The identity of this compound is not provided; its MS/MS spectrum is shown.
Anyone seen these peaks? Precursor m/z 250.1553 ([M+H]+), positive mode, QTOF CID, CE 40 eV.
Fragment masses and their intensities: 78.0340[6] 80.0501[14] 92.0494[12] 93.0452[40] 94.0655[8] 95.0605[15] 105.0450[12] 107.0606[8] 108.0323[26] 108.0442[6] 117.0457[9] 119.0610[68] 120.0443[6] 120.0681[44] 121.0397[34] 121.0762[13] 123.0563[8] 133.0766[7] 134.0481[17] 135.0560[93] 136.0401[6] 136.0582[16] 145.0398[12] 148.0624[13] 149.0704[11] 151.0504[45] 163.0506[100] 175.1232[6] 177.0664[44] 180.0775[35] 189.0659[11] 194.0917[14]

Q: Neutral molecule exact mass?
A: 249.1477
Q: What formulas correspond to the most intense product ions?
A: 180.0775 C8H10N3O2+; 177.0664 C9H9N2O2+; 163.0506 C8H7N2O2+; 151.0504 C7H7N2O2+; 135.0560 C7H7N2O+; 120.0681 C7H8N2+; 119.0610 C7H7N2+; 93.0452 C5H5N2+
Q: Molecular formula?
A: C13H19N3O2
Q: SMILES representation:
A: COc1ncc(NC(C)CC2CC2)cc1C(N)=O
